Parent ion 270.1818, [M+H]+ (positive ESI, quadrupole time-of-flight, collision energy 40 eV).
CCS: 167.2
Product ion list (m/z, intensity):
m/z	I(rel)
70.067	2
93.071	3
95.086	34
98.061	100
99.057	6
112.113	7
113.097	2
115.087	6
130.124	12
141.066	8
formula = C13H23N3O3
smiles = CN1CC(NC(=O)NCC2CCC(C)(C)O2)CC1=O
